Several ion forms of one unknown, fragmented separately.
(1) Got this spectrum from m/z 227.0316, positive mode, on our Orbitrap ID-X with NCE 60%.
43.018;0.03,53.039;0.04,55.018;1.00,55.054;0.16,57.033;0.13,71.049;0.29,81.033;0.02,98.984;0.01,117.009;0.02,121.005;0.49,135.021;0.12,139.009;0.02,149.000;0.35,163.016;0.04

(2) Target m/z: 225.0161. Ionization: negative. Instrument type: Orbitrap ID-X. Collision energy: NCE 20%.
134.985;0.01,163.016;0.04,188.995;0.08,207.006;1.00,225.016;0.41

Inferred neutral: 226.0243 from 227.0316 as [M+H]+, 226.0234 from 225.0161 as [M-H]-
1. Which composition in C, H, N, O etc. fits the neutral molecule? C6H11O7P
2. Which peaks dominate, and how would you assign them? from the [M-H]- precursor, 207.006 C6H8O6P-, 188.995 C6H6O5P-, 163.016 C5H8O4P-
3. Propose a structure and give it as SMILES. O=C(O)CCC(CP(=O)(O)O)C(=O)O
4. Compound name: 2-(phosphonomethyl)pentanedioic acid
